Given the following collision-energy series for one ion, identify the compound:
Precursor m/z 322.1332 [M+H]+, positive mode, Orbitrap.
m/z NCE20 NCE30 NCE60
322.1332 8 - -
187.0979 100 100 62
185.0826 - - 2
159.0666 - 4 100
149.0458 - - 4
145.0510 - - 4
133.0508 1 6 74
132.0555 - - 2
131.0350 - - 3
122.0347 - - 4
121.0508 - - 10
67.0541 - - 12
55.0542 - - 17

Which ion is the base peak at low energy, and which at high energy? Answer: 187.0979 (C10H11N4+) and 159.0666 (C8H7N4+), respectively.
MS2 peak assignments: 187.0979 C10H11N4+, 159.0666 C8H7N4+, 133.0508 C6H5N4+, 67.0541 C5H7+, 55.0542 C4H7+
Formula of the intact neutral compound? C14H19N5O2S
Compound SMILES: CN(C1CCCN(c2nccc(C#N)n2)C1)S(=O)(=O)C1CC1
